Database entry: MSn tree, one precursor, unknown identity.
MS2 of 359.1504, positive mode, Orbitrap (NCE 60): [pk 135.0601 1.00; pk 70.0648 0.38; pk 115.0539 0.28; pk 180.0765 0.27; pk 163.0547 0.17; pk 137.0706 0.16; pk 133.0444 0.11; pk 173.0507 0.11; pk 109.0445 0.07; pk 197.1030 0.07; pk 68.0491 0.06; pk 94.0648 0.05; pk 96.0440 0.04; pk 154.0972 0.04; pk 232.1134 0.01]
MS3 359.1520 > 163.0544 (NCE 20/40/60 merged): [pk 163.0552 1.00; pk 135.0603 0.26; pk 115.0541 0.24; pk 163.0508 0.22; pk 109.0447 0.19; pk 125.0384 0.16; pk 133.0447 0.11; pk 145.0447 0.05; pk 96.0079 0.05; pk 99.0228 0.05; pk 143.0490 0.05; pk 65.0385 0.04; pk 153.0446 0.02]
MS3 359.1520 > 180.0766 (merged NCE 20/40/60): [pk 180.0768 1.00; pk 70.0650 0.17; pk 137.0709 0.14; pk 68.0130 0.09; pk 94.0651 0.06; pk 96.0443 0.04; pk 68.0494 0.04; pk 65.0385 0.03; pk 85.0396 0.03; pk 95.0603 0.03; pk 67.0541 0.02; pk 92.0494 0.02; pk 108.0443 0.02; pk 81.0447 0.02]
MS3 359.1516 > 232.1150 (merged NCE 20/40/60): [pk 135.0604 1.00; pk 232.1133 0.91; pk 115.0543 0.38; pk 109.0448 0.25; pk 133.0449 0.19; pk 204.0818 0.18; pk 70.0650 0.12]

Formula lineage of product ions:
C18H20FN4O3+ -(C10H10FNO)-> C8H10N3O2+
C18H20FN4O3+ -(C4H5N3O2)-> C14H15FNO+
1. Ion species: [M+H]+
2. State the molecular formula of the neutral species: C18H19FN4O3
3. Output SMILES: O=C(CC=Cc1ccccc1F)NC1CCN(c2cc(=O)[nH]c(=O)[nH]2)C1
